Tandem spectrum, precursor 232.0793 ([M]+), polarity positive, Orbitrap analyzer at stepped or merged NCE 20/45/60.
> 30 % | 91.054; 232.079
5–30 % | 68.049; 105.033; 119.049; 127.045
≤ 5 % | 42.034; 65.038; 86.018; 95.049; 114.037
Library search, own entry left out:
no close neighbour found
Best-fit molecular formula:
C13H14NOS+
Identified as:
Alagebrium
Which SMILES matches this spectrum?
Cc1sc[n+](CC(=O)c2ccccc2)c1C
